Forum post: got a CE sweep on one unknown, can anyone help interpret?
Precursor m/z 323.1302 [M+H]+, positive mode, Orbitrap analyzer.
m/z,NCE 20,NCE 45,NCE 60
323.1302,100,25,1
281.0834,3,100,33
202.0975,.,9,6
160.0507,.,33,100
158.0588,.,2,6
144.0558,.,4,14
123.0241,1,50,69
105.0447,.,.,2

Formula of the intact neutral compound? C18H15FN4O. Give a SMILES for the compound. CCCn1cnc2ccc(-c3noc(-c4ccccc4F)n3)cc21. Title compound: 6-[5-(2-FLUOROPHENYL)-1,2,4-OXADIAZOL-3-YL]-1-PROPYL-1H-1,3-BENZODIAZOLE.
